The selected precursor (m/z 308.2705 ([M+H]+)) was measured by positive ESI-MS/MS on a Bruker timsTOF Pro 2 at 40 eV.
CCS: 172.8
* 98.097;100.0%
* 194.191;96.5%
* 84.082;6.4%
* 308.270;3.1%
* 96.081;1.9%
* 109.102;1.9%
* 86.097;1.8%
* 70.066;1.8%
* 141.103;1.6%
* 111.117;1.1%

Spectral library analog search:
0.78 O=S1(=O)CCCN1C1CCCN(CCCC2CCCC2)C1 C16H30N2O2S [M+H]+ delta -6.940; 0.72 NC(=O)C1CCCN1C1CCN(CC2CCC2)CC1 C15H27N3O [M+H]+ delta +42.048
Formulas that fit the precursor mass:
C15H34FN3O2 (-0.9 ppm), C18H33N3O (+2.8 ppm), C11H30FN9 (+7.8 ppm)
Which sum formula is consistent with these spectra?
C18H33N3O
Which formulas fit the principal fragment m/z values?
194.191 C13H24N+, 98.097 C6H12N+, 84.082 C5H10N+
Write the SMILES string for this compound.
NC(=O)C1CCCN1C1CCN(CC2CCCCCC2)CC1
Compound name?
1-[1-(cycloheptylmethyl)piperidin-4-yl]pyrrolidine-2-carboxamide
